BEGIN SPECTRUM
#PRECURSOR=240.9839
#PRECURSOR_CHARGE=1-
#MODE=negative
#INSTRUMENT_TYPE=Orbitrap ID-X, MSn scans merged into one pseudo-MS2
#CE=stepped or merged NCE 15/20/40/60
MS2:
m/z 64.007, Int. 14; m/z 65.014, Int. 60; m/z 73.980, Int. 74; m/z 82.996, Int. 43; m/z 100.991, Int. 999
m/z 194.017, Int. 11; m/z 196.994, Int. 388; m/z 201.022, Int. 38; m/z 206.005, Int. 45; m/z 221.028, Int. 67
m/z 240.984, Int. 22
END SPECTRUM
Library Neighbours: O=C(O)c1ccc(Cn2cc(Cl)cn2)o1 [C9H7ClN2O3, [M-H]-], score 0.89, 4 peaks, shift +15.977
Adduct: [M-H]-
Neutral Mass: 241.9917
Candidate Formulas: C8H7N2O3PS (-1.3 ppm), C5H5F3N4S2 (+1.7 ppm), C9H7ClN2O2S (-2.1 ppm), C7HClF2N6 (-3.1 ppm); 12 CHNOPSFCl formulas within 5 ppm
Formula: C9H7ClN2O2S
Fragments: 196.994 C8H6ClN2S-; 100.991 C3H2ClN2-; 82.996 C4H3S-; 65.014 C3HN2-
Smiles: O=C(O)c1ccc(Cn2cc(Cl)cn2)s1
